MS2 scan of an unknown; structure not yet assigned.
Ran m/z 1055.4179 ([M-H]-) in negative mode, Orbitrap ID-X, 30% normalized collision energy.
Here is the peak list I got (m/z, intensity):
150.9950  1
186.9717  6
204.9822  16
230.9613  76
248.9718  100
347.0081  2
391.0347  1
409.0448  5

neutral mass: 1056.4252
precursor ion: C52H73Cl2O18-
fragments: 409.0448 C16H19Cl2O8-, 248.9718 C9H7Cl2O4-, 230.9613 C9H5Cl2O3-, 204.9822 C8H7Cl2O2-, 186.9717 C8H5Cl2O-
formula: C52H74Cl2O18
class: Phenylpropanoids and polyketides > Macrolides and analogues
np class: Polyketides; Macrolides; Ansa macrolides
groups: ester, lactone, phenol, alcohol, methoxy, benzene ring, aryl chloride
smiles: CCc1c(Cl)c(O)c(Cl)c(O)c1C(=O)OC1C(C)OC(OCC2=CC=CCC(O)C(C)=CC(CC)C(OC3OC(C)(C)C(OC(=O)C(C)C)C(O)C3O)C(C)=CC(C)=CCC(C(C)O)OC2=O)C(OC)C1O
name: Fidaxomicin
